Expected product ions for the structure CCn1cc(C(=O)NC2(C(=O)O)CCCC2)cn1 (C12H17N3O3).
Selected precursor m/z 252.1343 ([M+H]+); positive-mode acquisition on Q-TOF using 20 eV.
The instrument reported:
123.056 [100]
252.135 [81]
206.129 [27]
84.081 [16]
140.083 [11]
95.025 [7]
97.077 [3]
CCS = 164.4
